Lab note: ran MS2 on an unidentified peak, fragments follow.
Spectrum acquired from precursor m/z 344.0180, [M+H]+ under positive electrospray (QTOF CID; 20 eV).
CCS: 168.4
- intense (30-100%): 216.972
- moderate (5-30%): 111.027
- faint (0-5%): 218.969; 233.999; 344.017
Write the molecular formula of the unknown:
C14H14ClNO3S2
Can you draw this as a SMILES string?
CS(=O)(=O)c1cccc(Cl)c1C(=O)NCCc1cccs1
Which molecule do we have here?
2-chloro-6-methanesulfonyl-N-[2-(thiophen-2-yl)ethyl]benzamide
